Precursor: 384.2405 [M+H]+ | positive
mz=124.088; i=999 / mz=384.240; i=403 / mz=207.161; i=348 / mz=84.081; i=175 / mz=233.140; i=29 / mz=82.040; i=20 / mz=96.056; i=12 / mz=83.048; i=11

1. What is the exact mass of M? 383.2321
2. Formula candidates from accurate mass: C21H29N5O2 (+2.9 ppm), C13H34ClN9S (-3.7 ppm), C15H34ClN5O4 (+8.6 ppm); 35 CHNOPSFCl formulas within 10 ppm
3. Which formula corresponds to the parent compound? C21H29N5O2
4. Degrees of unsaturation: 10
5. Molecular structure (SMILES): CCOc1cccc(CNC(=O)N2CCCCC2c2nnc3n2CCCC3)c1
6. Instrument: Bruker timsTOF Pro 2
7. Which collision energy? stepped 20/40/60 eV
8. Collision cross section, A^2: 184.8
